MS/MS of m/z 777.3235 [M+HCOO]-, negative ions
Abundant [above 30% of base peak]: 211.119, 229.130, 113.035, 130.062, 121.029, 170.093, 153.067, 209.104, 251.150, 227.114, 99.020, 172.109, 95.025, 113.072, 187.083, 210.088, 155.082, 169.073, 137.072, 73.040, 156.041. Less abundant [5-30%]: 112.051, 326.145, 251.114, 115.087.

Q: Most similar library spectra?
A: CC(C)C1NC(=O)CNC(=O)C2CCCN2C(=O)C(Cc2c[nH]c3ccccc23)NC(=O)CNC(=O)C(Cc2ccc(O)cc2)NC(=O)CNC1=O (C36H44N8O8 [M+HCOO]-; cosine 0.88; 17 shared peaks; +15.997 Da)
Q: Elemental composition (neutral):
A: C36H44N8O9
Q: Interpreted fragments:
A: 121.029 C7H5O2-
Q: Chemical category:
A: Organic acids and derivatives > Carboxylic acids and derivatives > Amino acids, peptides, and analogues
Q: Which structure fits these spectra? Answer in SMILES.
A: CC(C)C1NC(=O)CNC(=O)C2CCCN2C(=O)C(Cc2c[nH]c3ccccc23)NC(=O)CNC(=O)C(C(O)c2ccc(O)cc2)NC(=O)CNC1=O
Q: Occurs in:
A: Aspergillus flavipes
Q: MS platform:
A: Orbitrap ID-X
Q: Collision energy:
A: 60% (normalized)
